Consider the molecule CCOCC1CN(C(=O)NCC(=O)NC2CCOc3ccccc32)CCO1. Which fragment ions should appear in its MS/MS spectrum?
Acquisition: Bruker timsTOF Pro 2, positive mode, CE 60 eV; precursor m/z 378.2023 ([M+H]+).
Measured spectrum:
105.0706|100 / 133.0657|45 / 103.0550|15 / 79.0554|13 / 77.0393|11 / 88.0403|5 / 100.0762|3 / 91.0548|3 / 128.0710|2 / 115.0547|2
